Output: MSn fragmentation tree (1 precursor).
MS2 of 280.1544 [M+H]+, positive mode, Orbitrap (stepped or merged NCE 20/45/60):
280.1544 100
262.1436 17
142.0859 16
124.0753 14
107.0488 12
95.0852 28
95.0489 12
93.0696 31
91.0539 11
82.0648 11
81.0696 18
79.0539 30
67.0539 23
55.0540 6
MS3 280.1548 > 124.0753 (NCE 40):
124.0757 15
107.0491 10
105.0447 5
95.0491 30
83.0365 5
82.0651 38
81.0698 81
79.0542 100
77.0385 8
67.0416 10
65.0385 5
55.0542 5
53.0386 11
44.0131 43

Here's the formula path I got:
C15H22NO4+ -(C8H12O3)-> C7H10NO+
Best-fit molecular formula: C15H21NO4. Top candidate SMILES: O=C(NC1CC=CCC1C(=O)O)C1CCC2CC1CO2.
